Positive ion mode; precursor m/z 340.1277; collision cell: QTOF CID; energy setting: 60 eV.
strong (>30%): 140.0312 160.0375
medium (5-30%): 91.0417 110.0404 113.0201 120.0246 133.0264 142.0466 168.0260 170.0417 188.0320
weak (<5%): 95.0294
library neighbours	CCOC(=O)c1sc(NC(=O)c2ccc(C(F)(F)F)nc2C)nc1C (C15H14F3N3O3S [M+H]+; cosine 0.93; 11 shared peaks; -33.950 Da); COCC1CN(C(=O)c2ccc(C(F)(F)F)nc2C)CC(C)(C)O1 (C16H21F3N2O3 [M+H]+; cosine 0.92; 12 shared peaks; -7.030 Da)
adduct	[M+H]+
neutral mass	339.1195
formula	C16H16F3N3O2
groups	amide, pyridine, pyrrolidine, trifluoromethyl
smiles	Cc1cc(C2CCCN2C(=O)c2ccc(C(F)(F)F)nc2C)on1
